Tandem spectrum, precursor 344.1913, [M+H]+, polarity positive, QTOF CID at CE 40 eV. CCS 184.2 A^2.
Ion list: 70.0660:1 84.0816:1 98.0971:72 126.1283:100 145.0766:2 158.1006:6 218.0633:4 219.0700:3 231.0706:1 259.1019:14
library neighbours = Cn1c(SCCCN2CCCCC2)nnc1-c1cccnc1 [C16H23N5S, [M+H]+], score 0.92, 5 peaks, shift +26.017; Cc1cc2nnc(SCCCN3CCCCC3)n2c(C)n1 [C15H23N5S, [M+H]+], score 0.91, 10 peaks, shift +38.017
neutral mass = 343.1831
candidate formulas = C13H28F2N3O3P (+1.1 ppm), C17H30ClN3S (-2.5 ppm), C18H25N5S (+2.8 ppm), C11H26FN5O6 (-7.8 ppm), C15H21N9O (-8.4 ppm); 36 CHNOPSFCl formulas within 10 ppm
formula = C18H25N5S
fragments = 259.1019 C13H15N4S+, 219.0700 C10H11N4S+, 218.0633 C10H10N4S+, 158.1006 C8H16NS+, 126.1283 C8H16N+, 98.0971 C6H12N+
neutral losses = C5H11N (piperidine) to 259.1019
smiles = C=CCn1c(SCCCN2CCCCC2)nnc1-c1cccnc1
